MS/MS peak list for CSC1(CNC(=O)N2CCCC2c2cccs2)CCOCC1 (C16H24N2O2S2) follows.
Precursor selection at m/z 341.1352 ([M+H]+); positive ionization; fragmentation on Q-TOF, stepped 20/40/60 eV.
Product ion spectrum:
70.0653|90 [C4H8N+] 91.0546|8 97.0108|44 [C5H5S+] 97.0651|48 [C6H9O+] 103.0545|22 113.0715|13 [C5H9N2O+] 115.0581|7 [C6H11S+] 135.0269|14 [C8H7S+] 137.0427|100 [C8H9S+] 145.0688|29 [C7H13OS+] 154.0691|8 [C8H12NS+] 180.0486|37 [C9H10NOS+] 197.0756|11 [C9H13N2OS+] 209.1290|8 [C11H17N2O2+] 257.1322|9 [C12H21N2O2S+] 293.1325|62 [C15H21N2O2S+] 341.1356|24 [C16H25N2O2S2+]
Collision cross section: 173.8
